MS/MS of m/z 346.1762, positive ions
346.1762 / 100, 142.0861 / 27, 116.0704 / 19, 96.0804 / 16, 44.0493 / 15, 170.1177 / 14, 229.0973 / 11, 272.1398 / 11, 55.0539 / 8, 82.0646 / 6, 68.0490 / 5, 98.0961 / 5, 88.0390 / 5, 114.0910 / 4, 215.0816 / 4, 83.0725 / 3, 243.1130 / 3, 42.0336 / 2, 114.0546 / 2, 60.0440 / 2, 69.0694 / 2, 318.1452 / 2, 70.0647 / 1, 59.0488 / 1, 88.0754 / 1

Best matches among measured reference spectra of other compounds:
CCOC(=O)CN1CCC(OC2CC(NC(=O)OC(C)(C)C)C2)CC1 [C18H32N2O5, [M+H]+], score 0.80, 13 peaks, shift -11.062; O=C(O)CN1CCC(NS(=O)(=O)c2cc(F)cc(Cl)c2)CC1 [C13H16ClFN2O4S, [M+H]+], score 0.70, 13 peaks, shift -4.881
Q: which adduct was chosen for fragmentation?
[M+H]+
Formulas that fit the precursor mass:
C18H23N3O4 (+0.2 ppm), C15H27ClF3NO2 (+2.0 ppm), C10H27N5O6S (+2.1 ppm), C19H19N7 (-3.7 ppm); 24 CHNOPSFCl formulas within 5 ppm
Candidate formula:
C18H23N3O4
Structure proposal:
CCOC(=O)CN1CCC(N2CC(=O)N(c3ccccc3)C2=O)CC1
MS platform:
Orbitrap ID-X
Collision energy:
stepped or merged NCE 20/45/60
